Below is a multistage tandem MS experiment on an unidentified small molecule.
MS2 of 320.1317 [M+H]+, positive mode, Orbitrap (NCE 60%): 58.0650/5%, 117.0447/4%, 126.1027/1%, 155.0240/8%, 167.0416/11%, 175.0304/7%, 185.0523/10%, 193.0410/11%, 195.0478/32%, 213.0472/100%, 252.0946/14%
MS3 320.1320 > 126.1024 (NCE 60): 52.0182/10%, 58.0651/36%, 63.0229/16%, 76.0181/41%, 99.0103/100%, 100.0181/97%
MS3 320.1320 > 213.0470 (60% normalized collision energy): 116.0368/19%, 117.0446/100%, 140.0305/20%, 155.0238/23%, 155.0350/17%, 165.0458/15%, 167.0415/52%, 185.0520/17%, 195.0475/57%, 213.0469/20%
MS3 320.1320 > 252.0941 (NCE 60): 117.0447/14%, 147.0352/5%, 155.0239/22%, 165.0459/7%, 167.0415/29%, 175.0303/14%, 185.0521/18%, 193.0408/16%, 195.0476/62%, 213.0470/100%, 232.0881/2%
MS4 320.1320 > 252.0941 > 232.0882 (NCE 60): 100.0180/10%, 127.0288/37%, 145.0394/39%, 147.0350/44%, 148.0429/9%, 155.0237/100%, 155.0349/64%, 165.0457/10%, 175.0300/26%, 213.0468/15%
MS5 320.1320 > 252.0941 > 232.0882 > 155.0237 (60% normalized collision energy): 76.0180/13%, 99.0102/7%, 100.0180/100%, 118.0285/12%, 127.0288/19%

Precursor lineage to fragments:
C15H16F2N5O+ -(C9H4F2N2O)-> C6H12N3+
C15H16F2N5O+ -(C3H10FN3)-> C12H6FN2O+
C15H16F2N5O+ -(C3H4N2)-> C12H12F2N3O+ -(FH)-> C12H11FN3O+ -(C3H8FN)-> C9H3N2O+
FORMULA: C15H15F2N5O
SMILES: CN(CCn1cccn1)C(=O)c1cccc2[nH]c(C(F)F)nc12
